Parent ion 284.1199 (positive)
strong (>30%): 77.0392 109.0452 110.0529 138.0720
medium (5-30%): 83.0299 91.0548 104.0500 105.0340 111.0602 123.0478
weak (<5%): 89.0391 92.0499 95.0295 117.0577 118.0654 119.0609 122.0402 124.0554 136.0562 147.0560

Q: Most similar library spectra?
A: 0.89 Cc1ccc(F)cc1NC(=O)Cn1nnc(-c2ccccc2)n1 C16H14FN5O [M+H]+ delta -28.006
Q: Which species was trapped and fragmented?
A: [M+H]+
Q: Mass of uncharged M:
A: 283.1121
Q: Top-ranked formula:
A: C16H14FN3O
Q: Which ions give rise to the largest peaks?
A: 138.0720 C8H9FN+, 111.0602 C7H8F+, 110.0529 C7H7F+, 109.0452 C7H6F+, 91.0548 C7H7+
Q: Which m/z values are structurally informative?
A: 109.0452 = fluorobenzyl
Q: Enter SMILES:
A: c1cccc(-c2nnc(CNc3ccc(C)c(F)c3)o2)c1
Q: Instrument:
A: Bruker timsTOF Pro 2
Q: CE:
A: 60 eV
Q: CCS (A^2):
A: 167.2
